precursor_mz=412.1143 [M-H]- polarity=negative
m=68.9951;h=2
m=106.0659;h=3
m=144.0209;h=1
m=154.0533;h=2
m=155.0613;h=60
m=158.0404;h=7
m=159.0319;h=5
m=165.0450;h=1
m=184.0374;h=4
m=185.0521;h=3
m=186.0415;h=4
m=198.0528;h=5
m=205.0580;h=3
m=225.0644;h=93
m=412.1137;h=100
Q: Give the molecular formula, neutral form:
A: C19H14F3N7O
Q: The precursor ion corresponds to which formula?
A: C19H13F3N7O-
Q: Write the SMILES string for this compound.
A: Cc1ccccc1-n1ncc(C(=O)Nc2ccc(-n3cncn3)nc2)c1C(F)(F)F
Q: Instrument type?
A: Bruker timsTOF Pro 2
Q: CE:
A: stepped 20/40/60 eV
Q: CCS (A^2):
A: 196.8
